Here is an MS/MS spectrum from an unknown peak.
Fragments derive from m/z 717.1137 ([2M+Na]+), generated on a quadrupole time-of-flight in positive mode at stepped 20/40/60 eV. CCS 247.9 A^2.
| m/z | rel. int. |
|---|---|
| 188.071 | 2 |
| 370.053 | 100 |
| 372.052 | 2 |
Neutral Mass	347.0628
Precursor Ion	C34H28F2N2NaO8S2+
Formula	C17H14FNO4S
Rdbe	11
Groups	sulfone, methoxy, benzene ring, aryl fluoride
Smiles	c1cc(S(=O)(=O)Cc2coc(-c3ccc(OC)cc3)n2)ccc1F
